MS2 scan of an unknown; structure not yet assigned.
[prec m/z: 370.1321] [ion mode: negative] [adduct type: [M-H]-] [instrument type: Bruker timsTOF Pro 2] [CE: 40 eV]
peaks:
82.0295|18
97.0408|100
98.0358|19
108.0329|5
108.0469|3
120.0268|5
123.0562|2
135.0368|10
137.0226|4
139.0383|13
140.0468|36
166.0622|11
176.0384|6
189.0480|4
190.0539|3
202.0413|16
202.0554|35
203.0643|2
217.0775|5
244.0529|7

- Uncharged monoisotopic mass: 371.1394
- What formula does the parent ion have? C18H17FN5O3-
- Fragmentation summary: 244.0529 C12H7FN3O2-; 189.0480 C10H6FN2O-; 166.0622 C7H8N3O2-; 140.0468 C5H6N3O2-; 135.0368 C7H4FN2-; 98.0358 C3H4N3O-; 97.0408 C4H5N2O-; 82.0295 C4H4NO-
- Fragment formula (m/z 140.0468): C5H6N3O2-
- What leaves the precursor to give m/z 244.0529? C6H10N2O
- Formula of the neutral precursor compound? C18H18FN5O3
- Number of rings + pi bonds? 12
- Functional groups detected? urea; benzene ring; piperidine; aryl fluoride
- What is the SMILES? Cc1cc(NC(=O)N2CCCC(c3nc(-c4ccc(F)cc4)no3)C2)no1
